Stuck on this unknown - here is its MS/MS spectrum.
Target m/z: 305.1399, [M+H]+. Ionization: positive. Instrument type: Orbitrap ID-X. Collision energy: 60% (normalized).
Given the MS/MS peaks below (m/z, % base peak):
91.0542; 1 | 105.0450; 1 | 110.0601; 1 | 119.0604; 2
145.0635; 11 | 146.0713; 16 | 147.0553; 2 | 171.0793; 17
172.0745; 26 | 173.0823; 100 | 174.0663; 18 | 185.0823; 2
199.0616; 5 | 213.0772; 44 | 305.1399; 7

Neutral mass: 304.1324
Molecular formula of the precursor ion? C18H17N4O+
Propose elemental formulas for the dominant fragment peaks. 213.0772 C11H9N4O+; 199.0616 C10H7N4O+; 173.0823 C9H9N4+; 172.0745 C9H8N4+
m/z 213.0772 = C11H9N4O+
Neutral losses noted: C7H8 (toluene) to 213.0772
Formula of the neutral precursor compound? C18H16N4O
Rings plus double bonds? 13
Groups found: amide, benzene ring, pyridine, pyrimidine
Putative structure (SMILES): O=C(CCc1ccccc1)Nc1cnc(-c2cccnc2)nc1
So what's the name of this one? 3-PHENYL-N-[2-(PYRIDIN-3-YL)PYRIMIDIN-5-YL]PROPANAMIDE
